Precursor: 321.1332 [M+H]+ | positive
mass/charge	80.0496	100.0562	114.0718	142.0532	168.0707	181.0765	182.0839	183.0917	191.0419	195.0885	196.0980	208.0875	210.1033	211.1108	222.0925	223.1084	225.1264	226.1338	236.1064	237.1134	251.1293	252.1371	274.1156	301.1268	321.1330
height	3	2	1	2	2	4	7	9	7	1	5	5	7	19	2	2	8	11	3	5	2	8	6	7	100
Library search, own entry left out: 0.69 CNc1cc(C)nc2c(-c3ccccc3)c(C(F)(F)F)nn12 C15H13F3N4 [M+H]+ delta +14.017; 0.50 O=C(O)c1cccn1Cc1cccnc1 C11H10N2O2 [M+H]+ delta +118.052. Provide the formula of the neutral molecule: C16H15F3N4. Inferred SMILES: Cc1cc(N(C)C)n2nc(C(F)(F)F)c(-c3ccccc3)c2n1. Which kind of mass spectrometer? Bruker timsTOF Pro 2. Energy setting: stepped 20/40/60 eV. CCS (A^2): 171.4.
